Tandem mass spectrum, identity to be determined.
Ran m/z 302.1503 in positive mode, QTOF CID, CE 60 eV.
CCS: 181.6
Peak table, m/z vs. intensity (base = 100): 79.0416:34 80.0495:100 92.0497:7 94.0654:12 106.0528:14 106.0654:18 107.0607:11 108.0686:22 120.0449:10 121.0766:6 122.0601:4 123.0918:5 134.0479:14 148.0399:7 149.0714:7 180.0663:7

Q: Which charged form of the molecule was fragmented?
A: [M+H]+
Q: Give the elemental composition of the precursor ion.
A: C16H20N3O3+
Q: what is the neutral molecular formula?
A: C16H19N3O3
Q: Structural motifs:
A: ester, amide, methoxy, pyridine
Q: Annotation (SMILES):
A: n1ccc(C(C)NC(=O)c2[nH]c(C)c(C(=O)OC)c2C)cc1
